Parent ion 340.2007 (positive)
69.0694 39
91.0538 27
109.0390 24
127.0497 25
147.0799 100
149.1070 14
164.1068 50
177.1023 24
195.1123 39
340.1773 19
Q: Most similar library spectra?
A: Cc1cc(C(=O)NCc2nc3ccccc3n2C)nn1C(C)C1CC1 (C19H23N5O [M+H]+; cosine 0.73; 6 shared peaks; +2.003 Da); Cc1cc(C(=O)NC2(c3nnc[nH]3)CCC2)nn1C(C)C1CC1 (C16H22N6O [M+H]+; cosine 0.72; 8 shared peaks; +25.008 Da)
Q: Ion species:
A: [M+H]+
Q: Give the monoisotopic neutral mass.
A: 339.1947
Q: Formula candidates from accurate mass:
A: C20H25N3O2 (-3.7 ppm), C12H27ClFN7O (-4.5 ppm), C8H22F5N9 (+4.7 ppm); 16 CHNOPSFCl formulas within 5 ppm
Q: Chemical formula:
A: C20H25N3O2
Q: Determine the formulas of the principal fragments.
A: 164.1068 C10H14NO+; 147.0799 C10H11O+; 69.0694 C5H9+
Q: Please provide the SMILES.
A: COc1ccc(C2(NC(=O)c3cc(C)n(C(C)C4CC4)n3)CC2)cc1
Q: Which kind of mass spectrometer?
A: Orbitrap ID-X
Q: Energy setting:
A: NCE 30
